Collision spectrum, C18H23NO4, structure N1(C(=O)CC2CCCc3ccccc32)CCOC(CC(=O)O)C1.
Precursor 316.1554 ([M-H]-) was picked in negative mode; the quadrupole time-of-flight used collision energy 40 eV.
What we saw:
# abundant [30-100%]
189.0905
# less abundant [5-30%]
143.0475, 145.1037
# low abundance [0-5%]
144.0657
